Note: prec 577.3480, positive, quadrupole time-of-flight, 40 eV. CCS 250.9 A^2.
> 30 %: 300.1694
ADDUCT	[2M+Na]+
FORMULA	C15H23N3O2
FRAGMENTS	300.1694 C15H23N3NaO2+
